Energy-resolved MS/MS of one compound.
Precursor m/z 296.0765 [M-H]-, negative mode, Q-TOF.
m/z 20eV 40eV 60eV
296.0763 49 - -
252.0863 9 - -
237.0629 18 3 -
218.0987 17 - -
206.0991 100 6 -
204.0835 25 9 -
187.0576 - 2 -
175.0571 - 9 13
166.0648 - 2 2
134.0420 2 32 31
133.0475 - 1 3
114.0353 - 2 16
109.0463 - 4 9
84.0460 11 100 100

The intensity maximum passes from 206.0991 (C12H13FNO-) at low energy to 84.0460 (C4H6NO-) at high energy.
Label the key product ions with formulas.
237.0629 C12H12FNOS-; 218.0987 C13H13FNO-; 206.0991 C12H13FNO-; 204.0835 C12H11FNO-; 175.0571 C11H8FO-; 134.0420 C8H5FN-; 114.0353 C8H4N-; 84.0460 C4H6NO-
Which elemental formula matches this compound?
C14H16FNO3S
Structure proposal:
CSCc1cc(F)ccc1CNC(=O)C1(C(=O)O)CC1
Which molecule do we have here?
1-[({4-fluoro-2-[(methylsulfanyl)methyl]phenyl}methyl)carbamoyl]cyclopropane-1-carboxylic acid
